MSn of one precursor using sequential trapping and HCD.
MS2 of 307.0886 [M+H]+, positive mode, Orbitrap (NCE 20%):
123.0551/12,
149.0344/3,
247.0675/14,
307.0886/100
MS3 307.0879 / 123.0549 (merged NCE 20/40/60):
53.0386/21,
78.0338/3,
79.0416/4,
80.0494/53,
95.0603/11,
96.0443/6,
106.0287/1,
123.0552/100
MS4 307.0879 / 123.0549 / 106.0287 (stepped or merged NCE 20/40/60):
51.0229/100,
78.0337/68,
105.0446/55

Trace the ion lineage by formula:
C15H13F2N2O3+, minus C9H6F2O2 gives C6H7N2O+, minus H3N gives C6H4NO+
Molecular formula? C15H12F2N2O3. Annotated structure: O=C(O)CC(NC(=O)c1ccncc1)c1ccc(F)cc1F.
